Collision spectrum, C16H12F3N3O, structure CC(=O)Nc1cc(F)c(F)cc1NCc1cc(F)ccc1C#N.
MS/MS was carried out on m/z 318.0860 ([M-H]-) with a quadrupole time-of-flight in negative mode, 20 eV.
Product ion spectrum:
strong (>30%): 276.075 [C14H9F3N3-] 318.085 [C16H11F3N3O-]
medium (5-30%): 197.053 [C9H7F2N2O-] 134.041 [C8H5FN-] 155.042 [C7H5F2N2-] 120.025 [C7H3FN-] 300.075 [C16H9F3N3-] 153.027 [C7H3F2N2-] 291.075 [C15H10F3N2O-] 184.045 259.049 [C14H6F3N2-]
weak (<5%): 256.069 [C14H8F2N3-] 179.042 [C9H5F2N2-] 280.069 [C16H8F2N3-] 229.058 [C13H7F2N2-]
CCS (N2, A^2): 177.7
